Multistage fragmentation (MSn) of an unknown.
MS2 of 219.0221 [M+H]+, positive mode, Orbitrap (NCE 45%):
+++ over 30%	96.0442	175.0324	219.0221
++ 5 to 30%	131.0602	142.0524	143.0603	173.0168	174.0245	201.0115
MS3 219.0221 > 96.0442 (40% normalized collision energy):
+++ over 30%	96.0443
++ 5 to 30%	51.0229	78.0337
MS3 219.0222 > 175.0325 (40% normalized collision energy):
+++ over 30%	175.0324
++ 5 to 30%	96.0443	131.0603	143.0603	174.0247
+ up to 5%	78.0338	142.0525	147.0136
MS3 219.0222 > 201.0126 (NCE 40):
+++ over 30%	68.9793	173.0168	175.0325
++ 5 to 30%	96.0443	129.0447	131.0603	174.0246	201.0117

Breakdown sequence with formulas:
C10H7N2O2S+ -(CO2)-> C9H7N2S+
C10H7N2O2S+ -(H2O)-> C10H5N2OS+
FORMULA	C10H6N2O2S
SMILES	O=C(O)c1cc2c(nc3ccccn32)s1
